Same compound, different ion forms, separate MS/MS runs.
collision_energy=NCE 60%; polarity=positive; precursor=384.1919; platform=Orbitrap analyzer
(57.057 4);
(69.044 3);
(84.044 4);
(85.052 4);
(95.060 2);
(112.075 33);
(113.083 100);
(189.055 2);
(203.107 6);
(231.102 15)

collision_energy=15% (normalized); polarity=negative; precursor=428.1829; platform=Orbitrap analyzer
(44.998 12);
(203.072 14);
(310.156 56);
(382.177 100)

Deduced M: 383.1846 from 384.1919 as [M+H]+, 383.1847 from 428.1829 as [M+HCOO]-.
FORMULA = C21H25N3O4
FRAGMENTS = from the [M+H]+ precursor, 231.102 C14H15O3+; 203.107 C13H15O2+; 113.083 C6H11NO+; 112.075 C6H10NO+; 84.044 C4H6NO+
SMILES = CCCc1cc(=O)oc2cc(OC(C)C(=O)NCCCn3ccnc3)ccc12
